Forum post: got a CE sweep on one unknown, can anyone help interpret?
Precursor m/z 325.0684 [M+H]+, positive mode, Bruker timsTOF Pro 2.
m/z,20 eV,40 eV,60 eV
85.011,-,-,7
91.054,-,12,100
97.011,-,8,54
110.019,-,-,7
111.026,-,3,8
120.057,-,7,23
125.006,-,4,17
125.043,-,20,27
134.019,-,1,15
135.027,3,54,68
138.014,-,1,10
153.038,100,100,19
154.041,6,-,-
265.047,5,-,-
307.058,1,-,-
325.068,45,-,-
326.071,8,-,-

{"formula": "C14H16N2O3S2", "smiles": "COC(=O)Cc1csc(NC(=O)c2sccc2C(C)C)n1", "name": "methyl 2-{2-[3-(propan-2-yl)thiophene-2-amido]-1,3-thiazol-4-yl}acetate"}
